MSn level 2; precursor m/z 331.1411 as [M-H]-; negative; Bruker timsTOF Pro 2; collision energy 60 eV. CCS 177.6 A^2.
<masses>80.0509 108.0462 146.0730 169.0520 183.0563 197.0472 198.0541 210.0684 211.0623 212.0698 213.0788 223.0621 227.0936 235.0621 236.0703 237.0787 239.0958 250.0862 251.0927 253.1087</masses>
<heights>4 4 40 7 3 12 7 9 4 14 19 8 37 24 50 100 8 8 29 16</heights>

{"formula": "C16H20N4O4", "smiles": "COCC1(C(=O)O)CCCN1C(=O)c1cnc2c(c1)c(C)nn2C"}
